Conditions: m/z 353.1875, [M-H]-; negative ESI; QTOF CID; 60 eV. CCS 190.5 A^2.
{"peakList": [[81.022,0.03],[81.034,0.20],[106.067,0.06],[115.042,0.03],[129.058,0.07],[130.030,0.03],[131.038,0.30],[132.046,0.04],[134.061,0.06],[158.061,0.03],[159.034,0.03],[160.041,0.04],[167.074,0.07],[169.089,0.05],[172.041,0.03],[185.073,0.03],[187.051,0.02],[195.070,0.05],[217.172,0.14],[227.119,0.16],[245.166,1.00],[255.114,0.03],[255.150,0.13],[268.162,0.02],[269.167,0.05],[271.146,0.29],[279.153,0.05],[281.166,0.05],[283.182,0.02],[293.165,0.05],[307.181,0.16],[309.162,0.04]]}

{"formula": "C21H26N2O3", "smiles": "Cc1ccc(C(=O)N2CC(C)CC(C)C2)cc1NC(=O)c1ccoc1C"}
